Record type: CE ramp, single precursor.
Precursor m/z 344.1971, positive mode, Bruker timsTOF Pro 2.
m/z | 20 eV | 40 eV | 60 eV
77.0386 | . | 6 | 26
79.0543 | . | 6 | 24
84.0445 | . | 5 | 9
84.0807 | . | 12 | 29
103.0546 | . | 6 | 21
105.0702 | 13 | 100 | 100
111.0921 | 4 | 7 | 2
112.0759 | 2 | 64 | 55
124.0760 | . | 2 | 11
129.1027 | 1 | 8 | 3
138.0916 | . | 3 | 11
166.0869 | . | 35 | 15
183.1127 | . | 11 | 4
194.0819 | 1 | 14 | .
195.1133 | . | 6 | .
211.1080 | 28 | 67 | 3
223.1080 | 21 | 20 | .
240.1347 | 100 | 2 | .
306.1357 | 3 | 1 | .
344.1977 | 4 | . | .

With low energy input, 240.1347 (C11H18N3O3+) is the prominent product ion; with high energy input, 105.0702 (C8H9+) is.
Identify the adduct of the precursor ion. [M+H]+
Major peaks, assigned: 240.1347 C11H18N3O3+, 223.1080 C11H15N2O3+, 211.1080 C10H15N2O3+, 194.0819 C10H12NO3+, 183.1127 C9H15N2O2+, 166.0869 C9H12NO2+, 138.0916 C8H12NO+, 124.0760 C7H10NO+
Molecular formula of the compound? C19H25N3O3
Compound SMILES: CC(c1ccccc1)N1CC(C(=O)N2CCCC(C(N)=O)C2)CC1=O
Proposed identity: 1-[5-oxo-1-(1-phenylethyl)pyrrolidine-3-carbonyl]piperidine-3-carboxamide
